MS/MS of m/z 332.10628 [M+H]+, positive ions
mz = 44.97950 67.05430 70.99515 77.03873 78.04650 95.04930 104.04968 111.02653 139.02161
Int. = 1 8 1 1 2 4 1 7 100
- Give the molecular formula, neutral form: C16H17N3O3S
- What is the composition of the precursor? C16H18N3O3S+
- Give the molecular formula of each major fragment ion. 139.02161 C7H7OS+; 111.02653 C6H7S+; 95.04930 C6H7O+; 67.05430 C5H7+
- In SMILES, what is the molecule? Cc1cc(C)c(C(=O)N2CC3CC2C3c2ocnc2C(N)=O)s1
- Instrument: Orbitrap ID-X
- CE: NCE 60%
